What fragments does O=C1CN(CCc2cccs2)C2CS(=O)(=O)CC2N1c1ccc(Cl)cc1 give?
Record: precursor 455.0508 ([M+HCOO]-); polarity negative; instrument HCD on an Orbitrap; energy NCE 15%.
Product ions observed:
>30% | 44.998
5-30% | 112.985; 409.045 [C18H18ClN2O3S2-]
<5% | 345.082 [C18H18ClN2OS-]; 361.078; 455.051
